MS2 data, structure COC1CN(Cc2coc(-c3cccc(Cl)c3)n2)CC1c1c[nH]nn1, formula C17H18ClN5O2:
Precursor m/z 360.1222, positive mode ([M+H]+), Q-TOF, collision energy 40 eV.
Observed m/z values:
> 30 %: m/z 137.016
5–30 %: m/z 80.050 [C5H6N+]; 108.069 [C6H8N2+]; 164.027 [C9H7ClN+]; 192.022 [C10H7ClNO+]
≤ 5 %: m/z 102.047; 107.061; 112.077 [C6H10NO+]; 138.995
Collision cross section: 186.6
